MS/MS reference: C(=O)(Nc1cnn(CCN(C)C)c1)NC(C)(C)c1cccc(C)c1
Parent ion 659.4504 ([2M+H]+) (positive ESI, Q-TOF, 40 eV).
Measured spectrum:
Abundant (> 30 %): 330.2296 [C18H28N5O+] | Less abundant (5–30 %): 198.1348 [C8H16N5O+]
Ion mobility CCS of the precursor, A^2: 250.6
